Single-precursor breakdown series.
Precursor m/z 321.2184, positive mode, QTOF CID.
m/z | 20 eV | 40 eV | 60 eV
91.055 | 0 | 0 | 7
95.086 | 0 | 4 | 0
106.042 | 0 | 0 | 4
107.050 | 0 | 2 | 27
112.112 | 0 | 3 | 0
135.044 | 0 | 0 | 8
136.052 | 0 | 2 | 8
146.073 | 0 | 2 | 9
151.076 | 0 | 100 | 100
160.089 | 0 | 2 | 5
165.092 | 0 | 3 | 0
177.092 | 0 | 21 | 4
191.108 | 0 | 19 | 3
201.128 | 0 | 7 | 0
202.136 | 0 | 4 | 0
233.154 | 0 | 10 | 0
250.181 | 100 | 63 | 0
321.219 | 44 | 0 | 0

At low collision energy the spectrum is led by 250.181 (C15H24NO2+); at high energy, 151.076 (C9H11O2+) takes over.
- Determine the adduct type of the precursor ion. [M+H]+
- Peak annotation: 250.181 C15H24NO2+; 191.108 C12H15O2+; 177.092 C11H13O2+; 151.076 C9H11O2+; 107.050 C7H7O+
- Which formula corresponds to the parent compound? C18H28N2O3
- Candidate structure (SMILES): COc1ccc(CCC2CCCCN2C(=O)C(C)N)cc1OC
